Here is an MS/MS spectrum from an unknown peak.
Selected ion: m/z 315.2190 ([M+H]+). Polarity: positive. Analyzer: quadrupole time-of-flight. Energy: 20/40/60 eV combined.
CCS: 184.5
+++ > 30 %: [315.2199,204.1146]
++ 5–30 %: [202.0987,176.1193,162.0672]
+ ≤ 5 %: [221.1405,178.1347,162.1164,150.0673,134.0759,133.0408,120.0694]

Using [M+H]+, the arithmetic 315.2190 - 1.0073 gives 314.2117 Da for M.
At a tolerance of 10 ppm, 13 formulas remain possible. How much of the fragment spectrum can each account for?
C10H28ClFN8 +2.5 ppm, 11%
C18H26N4O +3.4 ppm, 99%
C8H24F2N10O +4.7 ppm, 77%
C11H23FN10 +8.3 ppm, 10%
Top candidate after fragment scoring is C18H26N4O at +3.4 ppm with RDBE 8.
Product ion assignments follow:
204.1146 C11H14N3O+, loss of C7H13N
202.0987 C11H12N3O+, loss of C7H15N
176.1193 C10H14N3+, loss of C8H13NO
162.0672 C8H8N3O+, loss of C10H19N
133.0408 C7H5N2O+, loss of C11H22N2
This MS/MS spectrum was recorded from O=C(NCc1ccnc(N2CCCC2)c1)NC(C1CC1)C1CC1, which has the formula C18H26N4O.
